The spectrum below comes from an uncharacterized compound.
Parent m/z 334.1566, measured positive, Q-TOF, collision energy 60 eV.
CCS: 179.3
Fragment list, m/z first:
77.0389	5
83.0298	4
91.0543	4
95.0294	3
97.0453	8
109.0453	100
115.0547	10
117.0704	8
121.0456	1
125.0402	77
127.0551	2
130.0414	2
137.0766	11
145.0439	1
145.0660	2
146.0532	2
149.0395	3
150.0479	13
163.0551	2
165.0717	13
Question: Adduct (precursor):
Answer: [M+H]+
Question: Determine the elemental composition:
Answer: C17H20FN3O3
Question: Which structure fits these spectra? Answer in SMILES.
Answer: Cc1noc(CCCC(=O)NC2CCCOc3cc(F)ccc32)n1
